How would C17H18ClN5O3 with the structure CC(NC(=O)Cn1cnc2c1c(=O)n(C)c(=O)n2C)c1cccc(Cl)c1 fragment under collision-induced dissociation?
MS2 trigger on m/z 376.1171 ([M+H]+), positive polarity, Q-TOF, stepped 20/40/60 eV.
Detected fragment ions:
mz,intensity,formula
376.1172,100,C17H19ClN5O3+
181.0730,33,
139.0317,31,C8H8Cl+
103.0553,16,C8H7+
124.0514,13,
151.0314,3,
238.0954,3,
77.0391,3,C6H5+
193.0717,3,C8H9N4O2+
125.0149,2,C7H6Cl+
115.0551,2,
